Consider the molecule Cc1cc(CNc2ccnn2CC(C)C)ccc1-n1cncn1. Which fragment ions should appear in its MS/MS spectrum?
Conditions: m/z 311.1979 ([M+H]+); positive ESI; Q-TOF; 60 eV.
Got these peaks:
intense (> 30 %): m/z 91.0549, 117.0579, 118.0657
moderate (5–30 %): m/z 96.0563, 116.0499, 145.0766
faint (≤ 5 %): m/z 83.0484, 89.0393, 90.0466, 102.0344, 131.0612, 172.0873
Collision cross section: 182.6
